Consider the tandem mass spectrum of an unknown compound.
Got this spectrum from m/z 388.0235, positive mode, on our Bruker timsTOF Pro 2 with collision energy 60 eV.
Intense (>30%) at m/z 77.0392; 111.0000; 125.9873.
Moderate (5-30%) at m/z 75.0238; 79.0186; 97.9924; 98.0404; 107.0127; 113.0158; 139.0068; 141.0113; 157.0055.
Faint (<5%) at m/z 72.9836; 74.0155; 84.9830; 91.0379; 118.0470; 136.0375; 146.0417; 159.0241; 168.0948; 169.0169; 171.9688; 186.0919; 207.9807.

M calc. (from [M+H]+): 388.0235 - 1.0073 = 387.0162 Da
formula_candidates=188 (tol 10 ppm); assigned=C13H13ClF3NO5S; error=+1.9 ppm; rdbe=6
Taking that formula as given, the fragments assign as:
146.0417 C6H6F2NO+, loss of C7H8ClFO4S
136.0375 C5H5F3N+, loss of C8H9ClO5S
118.0470 C5H6F2N+, loss of C8H8ClFO5S
111.0000 C6H4Cl+, loss of C7H10F3NO5S
Suggested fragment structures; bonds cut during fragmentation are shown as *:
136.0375 *N1CCC(*)(C(F)(F)F)C1
111.0000 *c1ccc(*)c(Cl)c1
Note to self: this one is COc1ccc(S(=O)(=O)N2CCC(C(=O)O)(C(F)(F)F)C2)cc1Cl, C13H13ClF3NO5S.
